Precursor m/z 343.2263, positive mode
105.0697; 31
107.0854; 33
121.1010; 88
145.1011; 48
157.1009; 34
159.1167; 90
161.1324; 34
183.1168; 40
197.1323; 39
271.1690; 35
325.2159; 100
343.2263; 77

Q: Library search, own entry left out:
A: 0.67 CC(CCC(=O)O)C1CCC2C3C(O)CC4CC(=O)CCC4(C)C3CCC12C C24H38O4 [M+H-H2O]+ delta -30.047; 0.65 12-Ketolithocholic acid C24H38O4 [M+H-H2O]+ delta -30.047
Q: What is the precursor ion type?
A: [M+H-H2O]+
Q: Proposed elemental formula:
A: C22H32O4
Q: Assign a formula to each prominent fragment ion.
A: 325.2159 C22H29O2+, 159.1167 C12H15+, 121.1010 C9H13+
Q: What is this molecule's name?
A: Iloprost
Q: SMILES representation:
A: CC#CCC(C)C(O)C=CC1C(O)CC2CC(=CCCCC(=O)O)CC21
Q: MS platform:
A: Orbitrap ID-X
Q: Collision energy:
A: NCE 20
